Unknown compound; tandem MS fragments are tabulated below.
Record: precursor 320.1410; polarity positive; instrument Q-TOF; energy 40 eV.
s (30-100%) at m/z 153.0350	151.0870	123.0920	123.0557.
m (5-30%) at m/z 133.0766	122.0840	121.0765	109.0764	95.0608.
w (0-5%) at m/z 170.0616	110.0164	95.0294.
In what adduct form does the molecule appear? [M+H]+. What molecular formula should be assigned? C16H18FN3O3. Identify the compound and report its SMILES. COc1ccc(F)cc1C(=O)NC1(c2nc(C)c[nH]2)CCOC1. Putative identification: 5-fluoro-2-methoxy-N-[3-(4-methyl-1H-imidazol-2-yl)oxolan-3-yl]benzamide.
